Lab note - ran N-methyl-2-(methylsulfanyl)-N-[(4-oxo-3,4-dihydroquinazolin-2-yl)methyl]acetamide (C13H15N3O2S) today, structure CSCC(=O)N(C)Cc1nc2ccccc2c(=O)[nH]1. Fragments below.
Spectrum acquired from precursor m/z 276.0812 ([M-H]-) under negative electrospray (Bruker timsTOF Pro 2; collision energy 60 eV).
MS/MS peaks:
s [> 30 %] | 158.0494 / 145.0406 [C8H5N2O-]
m [5–30 %] | 157.0419
w [≤ 5 %] | 188.0846 / 186.0664 [C10H8N3O-] / 144.0318 [C8H4N2O-] / 130.0526 [C8H6N2-] / 116.0399
CCS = 164.4
